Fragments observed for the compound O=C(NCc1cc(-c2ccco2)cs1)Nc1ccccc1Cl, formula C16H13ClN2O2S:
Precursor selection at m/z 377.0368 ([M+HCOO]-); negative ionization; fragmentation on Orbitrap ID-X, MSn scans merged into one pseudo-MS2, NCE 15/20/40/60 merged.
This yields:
>30%: [126.0115, 331.0309]
5-30%: [44.9977, 90.0349, 149.0066, 204.0117]
<5%: [50.0035]
